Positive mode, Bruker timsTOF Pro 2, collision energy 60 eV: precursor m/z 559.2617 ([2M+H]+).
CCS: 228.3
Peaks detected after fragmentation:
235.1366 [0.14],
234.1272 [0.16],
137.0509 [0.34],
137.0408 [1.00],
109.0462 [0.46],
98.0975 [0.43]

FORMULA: C15H18FNO3
FRAGMENTS: 98.0975 C6H12N+
SMILES: Cc1cc(F)cc(C(=O)N2CCCC(C)C2C(=O)O)c1
